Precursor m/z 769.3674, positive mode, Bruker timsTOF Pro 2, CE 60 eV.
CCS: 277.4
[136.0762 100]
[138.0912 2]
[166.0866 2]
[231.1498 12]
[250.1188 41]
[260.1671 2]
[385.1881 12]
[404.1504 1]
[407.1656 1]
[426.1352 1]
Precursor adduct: [2M+H]+. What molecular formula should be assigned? C20H24N4O4. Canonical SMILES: COc1cccc(N2CC(C(=O)N3CCC(c4nc(C)no4)CC3)CC2=O)c1.
